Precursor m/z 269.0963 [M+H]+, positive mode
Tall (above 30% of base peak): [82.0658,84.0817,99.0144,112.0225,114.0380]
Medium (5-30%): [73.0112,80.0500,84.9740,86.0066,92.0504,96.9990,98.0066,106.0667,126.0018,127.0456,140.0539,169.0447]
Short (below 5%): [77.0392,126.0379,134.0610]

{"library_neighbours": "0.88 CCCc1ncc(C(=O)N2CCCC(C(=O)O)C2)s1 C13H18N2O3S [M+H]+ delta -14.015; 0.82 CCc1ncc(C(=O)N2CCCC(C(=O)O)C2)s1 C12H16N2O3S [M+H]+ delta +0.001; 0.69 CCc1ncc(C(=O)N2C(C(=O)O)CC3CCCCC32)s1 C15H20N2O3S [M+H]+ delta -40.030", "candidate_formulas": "C12H16N2O3S (+3.2 ppm), C10H18FO5P (+5.4 ppm), C7H17ClN6OS (+6.4 ppm), C14H17ClO3 (+9.0 ppm); 29 CHNOPSFCl formulas within 10 ppm", "formula": "C12H16N2O3S", "fragments": "169.0447 C7H9N2OS+, 114.0380 C5H8NS+, 112.0225 C5H6NS+, 99.0144 C4H5NS+, 98.0066 C4H4NS+, 86.0066 C3H4NS+, 84.0817 C5H10N+, 82.0658 C5H8N+", "smiles": "CCc1ncc(C(=O)N2CCC(C)(C(=O)O)C2)s1", "instrument": "Bruker timsTOF Pro 2", "collision_energy": "60 eV", "ccs": "162.1"}
